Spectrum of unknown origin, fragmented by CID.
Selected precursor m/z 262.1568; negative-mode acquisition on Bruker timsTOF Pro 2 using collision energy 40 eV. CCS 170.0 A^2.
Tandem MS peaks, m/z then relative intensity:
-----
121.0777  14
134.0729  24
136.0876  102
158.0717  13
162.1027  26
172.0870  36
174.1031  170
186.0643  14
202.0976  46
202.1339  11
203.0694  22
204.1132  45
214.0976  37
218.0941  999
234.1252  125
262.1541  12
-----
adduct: [M-H]-
formula: C14H21N3O2
name: 1-(methoxymethyl)-N-[2-(propan-2-yl)pyrimidin-5-yl]cyclobutane-1-carboxamide
smiles: COCC1(C(=O)Nc2cnc(C(C)C)nc2)CCC1
